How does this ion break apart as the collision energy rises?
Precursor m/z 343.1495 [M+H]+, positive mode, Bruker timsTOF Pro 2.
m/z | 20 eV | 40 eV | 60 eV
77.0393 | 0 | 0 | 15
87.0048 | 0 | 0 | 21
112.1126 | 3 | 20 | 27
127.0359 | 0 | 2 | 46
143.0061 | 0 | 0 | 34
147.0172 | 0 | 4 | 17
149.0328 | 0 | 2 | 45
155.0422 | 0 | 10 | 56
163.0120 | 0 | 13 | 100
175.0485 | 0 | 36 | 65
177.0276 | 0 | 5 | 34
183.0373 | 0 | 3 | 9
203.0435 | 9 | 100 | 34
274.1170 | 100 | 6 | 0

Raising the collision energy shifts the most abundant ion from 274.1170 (C12H15F3N3O+) to 163.0120 (C5H2F3N2O+).
1. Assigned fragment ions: 274.1170 C12H15F3N3O+; 203.0435 C8H6F3N2O+; 177.0276 C6H4F3N2O+; 175.0485 C7H6F3N2+; 163.0120 C5H2F3N2O+; 149.0328 C5H4F3N2+; 147.0172 C5H2F3N2+; 143.0061 C5HF2N2O+
2. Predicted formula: C14H17F3N6O
3. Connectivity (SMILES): N(C(=O)c1cc(C(F)(F)F)nn1C1CC1)C(C)C(C)n1cncn1
4. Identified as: 1-cyclopropyl-N-[3-(1H-1,2,4-triazol-1-yl)butan-2-yl]-3-(trifluoromethyl)-1H-pyrazole-5-carboxamide
